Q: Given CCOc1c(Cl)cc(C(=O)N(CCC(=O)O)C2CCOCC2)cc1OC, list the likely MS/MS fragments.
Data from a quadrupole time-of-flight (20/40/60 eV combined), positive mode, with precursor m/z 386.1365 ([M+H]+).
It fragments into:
129.0108;0.06 141.9823;0.04 157.0060;0.14 185.0011;0.91 213.0325;1.00 386.1381;0.03
